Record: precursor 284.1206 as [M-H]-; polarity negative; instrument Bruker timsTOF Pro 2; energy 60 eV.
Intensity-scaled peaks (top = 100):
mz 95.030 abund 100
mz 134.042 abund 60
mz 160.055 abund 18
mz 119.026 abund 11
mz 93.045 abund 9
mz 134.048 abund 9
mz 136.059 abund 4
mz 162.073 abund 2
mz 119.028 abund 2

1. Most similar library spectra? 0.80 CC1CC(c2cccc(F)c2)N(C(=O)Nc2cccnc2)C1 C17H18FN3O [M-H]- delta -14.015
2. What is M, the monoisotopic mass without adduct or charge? 285.1277
3. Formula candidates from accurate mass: C10H24ClN3O2S (+0.4 ppm), C16H16FN3O (+0.5 ppm), C8H20FN5O3S (+2.8 ppm), C8H23N5O2S2 (-5.1 ppm), C14H21FNO2P (-5.3 ppm); 22 CHNOPSFCl formulas within 10 ppm
4. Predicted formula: C16H16FN3O
5. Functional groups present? urea; benzene ring; pyridine; pyrrolidine; aryl fluoride
6. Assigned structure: O=C(Nc1cccnc1)N1CCCC1c1ccc(F)cc1
